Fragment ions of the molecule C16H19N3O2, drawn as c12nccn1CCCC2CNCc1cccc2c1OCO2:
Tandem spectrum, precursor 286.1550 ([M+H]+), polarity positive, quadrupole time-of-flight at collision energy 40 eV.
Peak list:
{77.0386 = 82, 79.0544 = 66, 81.0447 = 26, 105.0338 = 34, 121.0763 = 27, 122.0841 = 37, 123.0919 = 280, 135.0444 = 1000}
Collision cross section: 162.9
